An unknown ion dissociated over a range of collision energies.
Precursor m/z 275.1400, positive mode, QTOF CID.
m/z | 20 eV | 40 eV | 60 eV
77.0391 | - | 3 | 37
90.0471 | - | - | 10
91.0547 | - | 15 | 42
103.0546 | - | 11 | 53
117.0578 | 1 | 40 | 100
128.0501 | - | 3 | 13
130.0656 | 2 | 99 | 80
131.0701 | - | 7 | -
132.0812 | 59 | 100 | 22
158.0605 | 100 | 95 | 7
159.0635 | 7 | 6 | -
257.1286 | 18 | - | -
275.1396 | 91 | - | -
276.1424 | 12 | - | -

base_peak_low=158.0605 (C10H8NO+); base_peak_high=117.0578 (C8H7N+)
ADDUCT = [M+H]+
FORMULA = C15H18N2O3
SMILES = Cn1ccc2c(C(=O)NC3CC(O)C(O)C3)cccc21
NAME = N-[(1R,3R,4S)-3,4-dihydroxycyclopentyl]-1-methyl-1H-indole-4-carboxamide
